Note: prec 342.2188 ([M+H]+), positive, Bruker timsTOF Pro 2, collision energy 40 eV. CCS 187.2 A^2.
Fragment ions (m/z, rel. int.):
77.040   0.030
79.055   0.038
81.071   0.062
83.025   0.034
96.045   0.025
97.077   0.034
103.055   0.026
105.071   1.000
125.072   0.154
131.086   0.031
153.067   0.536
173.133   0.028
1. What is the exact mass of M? 341.2103
2. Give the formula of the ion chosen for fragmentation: C20H28N3O2+
3. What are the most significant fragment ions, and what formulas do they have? 153.067 C7H9N2O2+; 131.086 C10H11+; 125.072 C6H9N2O+; 105.071 C8H9+; 97.077 C5H9N2+; 83.025 C3H3N2O+; 81.071 C6H9+; 79.055 C6H7+
4. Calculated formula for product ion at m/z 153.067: C7H9N2O2+
5. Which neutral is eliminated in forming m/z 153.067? C13H19N
6. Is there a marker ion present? 77.040 = phenyl
7. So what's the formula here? C20H27N3O2
8. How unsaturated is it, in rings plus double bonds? 9
9. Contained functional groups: amide; benzene ring
10. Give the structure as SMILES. C(CCC(=O)NCC1(c2cccc(C)c2)CCCC1)c1nc(C)no1
